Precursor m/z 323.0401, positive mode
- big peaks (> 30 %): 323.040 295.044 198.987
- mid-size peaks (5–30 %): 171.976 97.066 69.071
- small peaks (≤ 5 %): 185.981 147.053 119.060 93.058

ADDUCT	[M+H]+
FORMULA	C14H15BrN2O2
FRAGMENTS	295.044 C13H16BrN2O+, 198.987 C7H8BrN2+, 69.071 C5H9+
NEUTRAL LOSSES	CO (carbon monoxide) to 295.044
SMILES	O=C1CN(C(=O)C2CCCC2)c2ccc(Br)cc2N1
INSTRUMENT	Bruker timsTOF Pro 2
COLLISION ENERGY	20/40/60 eV combined
CCS	166.3
